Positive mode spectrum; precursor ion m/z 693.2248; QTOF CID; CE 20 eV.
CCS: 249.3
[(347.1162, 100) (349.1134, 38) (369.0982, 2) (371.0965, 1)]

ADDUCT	[2M+H]+
NEUTRAL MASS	346.1084
FORMULA	C18H19ClN2O3
RDBE	10
